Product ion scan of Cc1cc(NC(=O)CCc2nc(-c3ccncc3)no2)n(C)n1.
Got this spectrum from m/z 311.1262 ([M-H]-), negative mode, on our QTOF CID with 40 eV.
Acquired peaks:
strong (>30%): 110.0725 [C5H8N3-] 95.0491
medium (5-30%): 98.0246 159.0441 118.0412 [C6H4N3-] 95.0244 [C4H3N2O-] 164.0830 [C8H10N3O-] 172.0511 [C9H6N3O-] 96.0082
weak (<5%): 120.0562 [C6H6N3-] 108.0565 [C5H6N3-] 165.0783
